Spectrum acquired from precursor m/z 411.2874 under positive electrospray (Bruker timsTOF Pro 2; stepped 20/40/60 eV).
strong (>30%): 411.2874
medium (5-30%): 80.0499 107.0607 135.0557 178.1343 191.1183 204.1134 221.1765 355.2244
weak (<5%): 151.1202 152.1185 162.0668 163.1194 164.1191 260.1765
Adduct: [M+H]+
Neutral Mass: 410.2794
Candidate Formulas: C20H43O6P (+1.0 ppm), C23H34N6O (+1.7 ppm), C19H40ClFN4O2 (-5.5 ppm), C15H33F3N10 (-9.9 ppm); 39 CHNOPSFCl formulas within 10 ppm
Formula: C23H34N6O
Fragments: 355.2244 C19H27N6O+; 221.1765 C12H21N4+; 204.1134 C11H14N3O+; 191.1183 C11H15N2O+; 178.1343 C10H16N3+; 135.0557 C7H7N2O+; 107.0607 C6H7N2+; 80.0499 C5H6N+
Groups: amide, piperazine, pyrazole, pyrimidine
Smiles: CCC(C)n1ncc(C(=O)N2CCN(c3cc(C)nc(C(C)C)n3)CC2)c1C1CC1
Name: 4-{4-[1-(butan-2-yl)-5-cyclopropyl-1H-pyrazole-4-carbonyl]piperazin-1-yl}-6-methyl-2-(propan-2-yl)pyrimidine
